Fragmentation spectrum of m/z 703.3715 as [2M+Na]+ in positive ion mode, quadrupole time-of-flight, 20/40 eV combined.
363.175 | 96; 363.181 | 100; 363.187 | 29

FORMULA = C19H24N4O2
PRECURSOR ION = C38H48N8NaO4+
